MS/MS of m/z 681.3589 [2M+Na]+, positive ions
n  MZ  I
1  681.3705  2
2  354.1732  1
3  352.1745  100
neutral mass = 329.1852
formula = C17H23N5O2
fragments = 352.1745 C17H23N5NaO2+
instrument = Bruker timsTOF Pro 2
collision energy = 20 eV
ccs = 251.2
